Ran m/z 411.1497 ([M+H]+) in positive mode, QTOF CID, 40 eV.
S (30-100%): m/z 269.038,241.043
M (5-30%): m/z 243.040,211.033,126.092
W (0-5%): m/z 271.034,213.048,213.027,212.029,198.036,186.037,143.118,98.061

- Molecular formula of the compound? C21H22N4O3S
- Does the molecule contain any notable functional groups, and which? amide, lactam, benzene ring, thiophene, pyrimidine
- Deduced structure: O=C(COc1ncnc2scc(-c3ccccc3)c12)NCCCN1CCCC1=O
- Chemical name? N-[3-(2-oxopyrrolidin-1-yl)propyl]-2-({5-phenylthieno[2,3-d]pyrimidin-4-yl}oxy)acetamide
